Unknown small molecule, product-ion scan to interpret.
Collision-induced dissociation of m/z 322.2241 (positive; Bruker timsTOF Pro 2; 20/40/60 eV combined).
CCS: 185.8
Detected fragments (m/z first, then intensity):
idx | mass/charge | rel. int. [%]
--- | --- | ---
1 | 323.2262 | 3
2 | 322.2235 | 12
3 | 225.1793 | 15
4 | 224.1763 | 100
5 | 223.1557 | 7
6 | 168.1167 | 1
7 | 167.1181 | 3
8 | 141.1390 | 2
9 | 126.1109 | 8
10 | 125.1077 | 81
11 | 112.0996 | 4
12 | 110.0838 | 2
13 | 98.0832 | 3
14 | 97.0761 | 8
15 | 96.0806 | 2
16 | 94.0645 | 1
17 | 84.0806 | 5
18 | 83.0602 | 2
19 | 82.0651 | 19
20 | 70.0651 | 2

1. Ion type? [M+H]+
2. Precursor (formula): C16H28N5O2+
3. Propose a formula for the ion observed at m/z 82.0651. C5H8N+
4. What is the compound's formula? C16H27N5O2
5. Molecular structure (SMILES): CCc1nnc(C(C)N2CCN(CCC(=O)NC3CC3)CC2)o1
